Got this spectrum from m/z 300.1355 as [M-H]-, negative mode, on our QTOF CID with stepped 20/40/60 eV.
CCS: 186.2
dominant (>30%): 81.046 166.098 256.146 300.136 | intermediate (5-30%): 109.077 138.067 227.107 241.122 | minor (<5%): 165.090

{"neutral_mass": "301.1426", "fragments": "256.146 C15H18N3O-; 166.098 C8H12N3O-; 138.067 C6H8N3O-; 109.077 C6H9N2-; 81.046 C4H5N2-", "formula": "C16H19N3O3", "name": "4-{[1-(1-ethyl-3-methyl-1H-pyrazol-5-yl)-N-methylformamido]methyl}benzoic acid", "smiles": "CCn1nc(C)cc1C(=O)N(C)Cc1ccc(C(=O)O)cc1"}
